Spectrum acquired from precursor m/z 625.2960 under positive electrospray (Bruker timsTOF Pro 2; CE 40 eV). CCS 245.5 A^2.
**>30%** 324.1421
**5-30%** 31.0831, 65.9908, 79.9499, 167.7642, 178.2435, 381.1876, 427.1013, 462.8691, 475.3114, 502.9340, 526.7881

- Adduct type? [2M+Na]+
- Mass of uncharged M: 301.1539
- Formula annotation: C15H19N5O2
